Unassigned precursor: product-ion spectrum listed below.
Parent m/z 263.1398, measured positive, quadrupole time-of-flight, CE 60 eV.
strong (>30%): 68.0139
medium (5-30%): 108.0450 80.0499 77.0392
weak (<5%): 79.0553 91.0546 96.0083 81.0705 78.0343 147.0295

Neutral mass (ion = [M+H]+): 263.1398 - 1.0073 = 262.1325 Da.
14 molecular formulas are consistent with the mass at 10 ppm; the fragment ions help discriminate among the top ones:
C7H18N8OS +0.4 ppm, 99%
C14H18N2O3 +3.0 ppm, 100%
C8H19N6O2P +6.9 ppm, 99%
C7H15FN8O2 +8.9 ppm, 99%
Assigned: C14H18N2O3; ppm error +3.0; rings + double bonds 7.
The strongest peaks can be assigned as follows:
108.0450 C6H6NO+, loss of C8H13NO2
80.0499 C5H6N+, loss of C9H13NO3
79.0553 C6H7+, loss of C8H12N2O3
77.0392 C6H5+, loss of C8H14N2O3
68.0139 C3H2NO+, loss of C11H17NO2
Note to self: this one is O=C(c1conc1C1CC1)N1CC(C2CCOC2)C1, C14H18N2O3.
